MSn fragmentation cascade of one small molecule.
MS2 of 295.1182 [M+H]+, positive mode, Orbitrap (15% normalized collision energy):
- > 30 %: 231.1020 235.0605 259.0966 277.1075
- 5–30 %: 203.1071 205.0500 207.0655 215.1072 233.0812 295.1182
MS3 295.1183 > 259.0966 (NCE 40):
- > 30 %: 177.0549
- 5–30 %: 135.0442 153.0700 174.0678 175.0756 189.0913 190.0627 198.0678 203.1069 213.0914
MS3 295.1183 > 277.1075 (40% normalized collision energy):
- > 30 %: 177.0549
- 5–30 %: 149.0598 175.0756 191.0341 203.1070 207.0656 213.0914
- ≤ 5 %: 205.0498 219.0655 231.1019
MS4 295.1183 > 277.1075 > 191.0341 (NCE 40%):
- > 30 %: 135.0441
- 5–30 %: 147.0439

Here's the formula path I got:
C15H19O6+ -(H4O2)-> C15H15O4+
C15H19O6+ -(H2O)-> C15H17O5+ -(C5H10O)-> C10H7O4+
Q: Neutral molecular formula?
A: C15H18O6
Q: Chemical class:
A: Phenylpropanoids and polyketides / Isocoumarins and derivatives
Q: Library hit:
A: 3-(2,4-dihydroxypentyl)-8-hydroxy-6-methoxyisochromen-1-one
Q: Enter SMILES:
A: COc1cc(O)c2c(=O)oc(CC(O)CC(C)O)cc2c1
